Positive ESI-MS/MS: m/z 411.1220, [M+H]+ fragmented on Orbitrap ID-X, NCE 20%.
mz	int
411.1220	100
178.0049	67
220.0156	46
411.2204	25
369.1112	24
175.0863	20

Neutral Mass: 410.1146
Candidate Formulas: C21H19ClN4O3 (+0.4 ppm), C15H26ClF3O5S (+1.4 ppm), C18H23Cl2F3N2O (+1.9 ppm), C14H25ClF2O9 (-1.9 ppm); 110 CHNOPSFCl formulas within 5 ppm
Formula: C21H19ClN4O3
Smiles: CC(=O)Nc1cccc(C(C)=NNC(=O)c2c(-c3ccccc3Cl)noc2C)c1
